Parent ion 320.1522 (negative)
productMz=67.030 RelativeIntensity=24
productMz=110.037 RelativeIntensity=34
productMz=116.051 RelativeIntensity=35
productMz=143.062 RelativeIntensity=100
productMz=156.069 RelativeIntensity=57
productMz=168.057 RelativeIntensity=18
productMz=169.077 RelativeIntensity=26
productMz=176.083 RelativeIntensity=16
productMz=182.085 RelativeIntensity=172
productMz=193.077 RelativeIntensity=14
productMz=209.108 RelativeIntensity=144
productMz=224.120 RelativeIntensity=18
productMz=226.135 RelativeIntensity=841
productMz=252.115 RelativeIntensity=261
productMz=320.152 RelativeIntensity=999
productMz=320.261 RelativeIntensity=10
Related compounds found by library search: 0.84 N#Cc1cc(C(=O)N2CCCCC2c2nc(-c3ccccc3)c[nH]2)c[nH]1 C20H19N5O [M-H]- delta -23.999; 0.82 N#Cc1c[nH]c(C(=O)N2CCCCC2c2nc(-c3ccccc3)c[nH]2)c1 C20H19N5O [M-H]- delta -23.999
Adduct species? [M-H]-
exact_mass_neutral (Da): 321.1590
Which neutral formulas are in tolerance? C18H19N5O (+1.6 ppm), C15H20FN5O2 (-2.0 ppm), C14H24FNO6 (+2.2 ppm); 27 CHNOPSFCl formulas within 10 ppm
Neutral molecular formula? C18H19N5O
Which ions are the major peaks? 252.115 C15H14N3O-; 226.135 C14H16N3-; 182.085 C12H10N2-
Exam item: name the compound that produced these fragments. 2-(4-phenyl-1H-imidazol-2-yl)-1-(1H-pyrazole-4-carbonyl)piperidine
Molecular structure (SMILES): O=C(c1cn[nH]c1)N1CCCCC1c1nc(-c2ccccc2)c[nH]1
Instrument: Bruker timsTOF Pro 2
CE: 20/40/60 eV combined
Collision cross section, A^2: 181.6
